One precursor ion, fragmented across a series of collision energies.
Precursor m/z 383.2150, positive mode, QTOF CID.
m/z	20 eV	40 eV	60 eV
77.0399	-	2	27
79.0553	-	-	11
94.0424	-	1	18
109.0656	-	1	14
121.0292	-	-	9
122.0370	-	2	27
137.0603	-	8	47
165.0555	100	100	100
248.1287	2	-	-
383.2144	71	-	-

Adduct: [M+H]+
What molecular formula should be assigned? C20H28F2N2O3
Structure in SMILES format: COc1ccc(C(=O)N2CCC(NC(C)C3CC(F)(F)C3)CC2)cc1OC
